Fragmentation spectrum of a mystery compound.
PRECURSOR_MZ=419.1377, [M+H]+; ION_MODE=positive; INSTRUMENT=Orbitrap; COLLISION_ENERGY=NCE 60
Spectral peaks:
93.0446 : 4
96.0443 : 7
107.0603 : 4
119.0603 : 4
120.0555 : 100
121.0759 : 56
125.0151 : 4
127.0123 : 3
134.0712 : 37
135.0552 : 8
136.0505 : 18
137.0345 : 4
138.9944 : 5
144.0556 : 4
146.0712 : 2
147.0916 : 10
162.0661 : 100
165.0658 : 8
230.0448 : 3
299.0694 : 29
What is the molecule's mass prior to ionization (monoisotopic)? 418.1309
What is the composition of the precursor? C22H20ClN6O+
Structurally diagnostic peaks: 125.0151 = chlorobenzyl
Formula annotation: C22H19ClN6O
What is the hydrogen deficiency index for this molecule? 16
Annotated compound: 1-{3-[5-(4-CHLOROPHENYL)-1,3,4-OXADIAZOL-2-YL]PYRIDIN-2-YL}-4-(PYRIDIN-2-YL)PIPERAZINE
In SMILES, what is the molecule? Clc1ccc(-c2nnc(-c3cccnc3N3CCN(c4ccccn4)CC3)o2)cc1
